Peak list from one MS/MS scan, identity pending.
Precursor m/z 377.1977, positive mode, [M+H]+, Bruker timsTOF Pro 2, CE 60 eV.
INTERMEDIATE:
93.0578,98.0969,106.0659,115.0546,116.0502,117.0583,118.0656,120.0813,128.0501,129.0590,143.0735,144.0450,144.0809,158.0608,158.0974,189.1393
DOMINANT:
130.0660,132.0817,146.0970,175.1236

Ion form [M+H]+; neutral M computed as 377.1977 - 1.0073 = 376.1904.
71 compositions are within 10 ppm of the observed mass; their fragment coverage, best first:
C15H24N10S -0.5 ppm, 100%
C22H24N4O2 +1.3 ppm, 100%
C19H25FN4O3 -1.7 ppm, 100%
C20H29N2O3P -3.1 ppm, 100%
C17H25ClN8 +3.6 ppm, 100%
No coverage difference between C22H24N4O2 and C15H24N10S was observed; formula = C22H24N4O2 (+1.3 ppm, RDBE 13).
Here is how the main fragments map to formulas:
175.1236 C11H15N2+, loss of C11H10N2O2
158.0974 C11H12N+, loss of C11H13N3O2
146.0970 C10H12N+, loss of C12H13N3O2
132.0817 C9H10N+, loss of C13H15N3O2
130.0660 C9H8N+, loss of C13H17N3O2; indolylmethyl (quinolinium)
129.0590 C9H7N+, loss of C13H18N3O2
118.0656 C8H8N+, loss of C14H17N3O2
117.0583 C8H7N+, loss of C14H18N3O2
106.0659 C7H8N+, loss of C15H17N3O2
Structure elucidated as NC(=O)c1cn(CC(=O)N2CCCCCC2c2ccncc2)c2ccccc12; its formula is C22H24N4O2.
Stereochemistry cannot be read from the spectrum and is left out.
